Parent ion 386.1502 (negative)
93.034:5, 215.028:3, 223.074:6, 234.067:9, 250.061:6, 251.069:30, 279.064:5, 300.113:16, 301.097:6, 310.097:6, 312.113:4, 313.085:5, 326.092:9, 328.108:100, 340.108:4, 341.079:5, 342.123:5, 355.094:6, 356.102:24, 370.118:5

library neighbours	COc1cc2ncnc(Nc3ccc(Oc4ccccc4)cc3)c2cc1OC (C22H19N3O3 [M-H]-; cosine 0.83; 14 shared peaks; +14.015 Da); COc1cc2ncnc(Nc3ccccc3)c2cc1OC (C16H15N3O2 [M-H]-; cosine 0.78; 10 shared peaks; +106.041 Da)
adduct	[M-H]-
candidate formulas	C20H25ClF3NO (-0.5 ppm), C23H21N3O3 (-2.1 ppm), C16H26FN5OS2 (+3.1 ppm); 50 CHNOPSFCl formulas within 5 ppm
formula	C23H21N3O3
precursor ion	C23H20N3O3-
fragments	356.102 C21H14N3O3-; 355.094 C21H13N3O3-; 328.108 C20H14N3O2-; 326.092 C20H12N3O2-; 310.097 C20H12N3O-
name	APS-2-79
smiles	c1cccc(Oc2ccc(Nc3ncnc4cc(OC)c(OC)cc34)c(C)c2)c1
instrument	Orbitrap ID-X
collision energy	60% (normalized)
